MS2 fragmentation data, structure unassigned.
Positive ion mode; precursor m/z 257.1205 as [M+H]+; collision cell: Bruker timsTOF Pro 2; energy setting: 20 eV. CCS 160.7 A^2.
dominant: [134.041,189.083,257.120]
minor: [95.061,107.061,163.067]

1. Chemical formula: C14H13FN4
2. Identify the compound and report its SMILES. N#Cc1ccc(CN2CC(n3cccn3)C2)c(F)c1
